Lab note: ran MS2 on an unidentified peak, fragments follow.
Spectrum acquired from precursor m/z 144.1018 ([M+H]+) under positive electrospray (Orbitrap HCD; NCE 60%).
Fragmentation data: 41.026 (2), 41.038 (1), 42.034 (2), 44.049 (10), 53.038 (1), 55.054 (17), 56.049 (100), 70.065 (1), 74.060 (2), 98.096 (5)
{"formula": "C7H13NO2", "smiles": "N1(C(C)C(=O)O)CC(C)C1", "name": "2-(3-methylazetidin-1-yl)propanoic acid"}
